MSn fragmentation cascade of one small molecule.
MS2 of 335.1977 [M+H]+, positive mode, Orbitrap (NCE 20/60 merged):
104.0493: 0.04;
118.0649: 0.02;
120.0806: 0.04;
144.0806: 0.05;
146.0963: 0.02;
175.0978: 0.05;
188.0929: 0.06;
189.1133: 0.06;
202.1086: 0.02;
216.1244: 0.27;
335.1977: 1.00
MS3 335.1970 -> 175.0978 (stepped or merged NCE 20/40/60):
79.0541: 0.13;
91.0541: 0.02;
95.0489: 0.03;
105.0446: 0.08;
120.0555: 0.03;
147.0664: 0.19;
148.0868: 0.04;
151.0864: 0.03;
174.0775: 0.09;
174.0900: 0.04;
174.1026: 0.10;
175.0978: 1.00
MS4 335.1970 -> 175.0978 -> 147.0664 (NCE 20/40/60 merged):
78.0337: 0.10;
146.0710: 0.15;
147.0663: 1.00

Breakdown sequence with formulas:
C19H23N6+ -(C10H12N2)-> C9H11N4+ -(C2H4)-> C7H7N4+
formula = C19H22N6
smiles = c1ccc(N2CCN(c3c4c(nc5ncnn35)CCCC4)CC2)cc1
